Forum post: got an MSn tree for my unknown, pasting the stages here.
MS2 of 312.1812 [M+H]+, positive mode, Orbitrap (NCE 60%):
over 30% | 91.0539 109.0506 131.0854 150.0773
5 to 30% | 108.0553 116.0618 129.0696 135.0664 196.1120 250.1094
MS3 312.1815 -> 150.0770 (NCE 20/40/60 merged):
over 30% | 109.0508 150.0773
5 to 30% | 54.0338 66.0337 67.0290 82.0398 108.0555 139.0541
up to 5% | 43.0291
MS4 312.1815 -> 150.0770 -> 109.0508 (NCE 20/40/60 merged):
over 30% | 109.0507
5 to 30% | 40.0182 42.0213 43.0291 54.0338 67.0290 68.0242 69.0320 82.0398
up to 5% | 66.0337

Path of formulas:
C17H22N5O+ -(C11H14O)-> C6H8N5+ -(C2H3N)-> C4H5N4+
formula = C17H21N5O
smiles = c1(C)cc(NCC(CC)(OC)c2ccccc2)n2ncnc2n1
name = N-(2-Methoxy-2-phenylbutyl)-5-methyl-[1,2,4]triazolo[1,5-a]pyrimidin-7-amine
